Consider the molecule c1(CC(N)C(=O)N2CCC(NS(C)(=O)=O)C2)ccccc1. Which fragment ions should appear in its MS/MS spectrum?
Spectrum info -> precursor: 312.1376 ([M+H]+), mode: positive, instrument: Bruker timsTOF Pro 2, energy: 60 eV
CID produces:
(68.0493 3) / (70.0657 12) / (77.0390 30) / (87.0899 5) / (91.0535 20) / (93.0691 16) / (103.0545 100) / (118.0653 6) / (119.0740 3) / (120.0808 89) / (165.0686 5) / (165.0725 2)
Ion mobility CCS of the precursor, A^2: 167.7
